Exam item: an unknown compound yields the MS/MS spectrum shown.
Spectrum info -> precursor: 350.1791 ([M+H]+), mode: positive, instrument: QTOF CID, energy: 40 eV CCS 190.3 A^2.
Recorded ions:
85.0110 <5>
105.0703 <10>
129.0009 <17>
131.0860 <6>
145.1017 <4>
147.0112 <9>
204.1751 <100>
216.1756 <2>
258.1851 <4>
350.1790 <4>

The [M+H]+ assignment implies a neutral mass of 350.1791 - 1.0073 = 349.1718 Da.
Formula: C19H27NO3S, +1.9 ppm, RDBE 7 (one of 39 candidates at 10 ppm).
MS2 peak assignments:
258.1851 C17H24NO+, loss of C2H4O2S
204.1751 C14H22N+, loss of C5H6O3S
147.0112 C5H7O3S+, loss of C14H21N
145.1017 C11H13+, loss of C8H15NO3S
131.0860 C10H11+, loss of C9H17NO3S
129.0009 C5H5O2S+, loss of C14H23NO
105.0703 C8H9+, loss of C11H19NO3S
Candidate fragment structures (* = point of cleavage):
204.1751 *N1CCC(CCc2ccc(C)cc2)CC1
147.0112 *C(=O)C1CCS(=O)(=O)C1
131.0860 *C(*)CCc1ccc(C)cc1
105.0703 *Cc1ccc(C)cc1
Answer: C19H27NO3S, Cc1ccc(CCC2CCN(C(=O)C3CCS(=O)(=O)C3)CC2)cc1
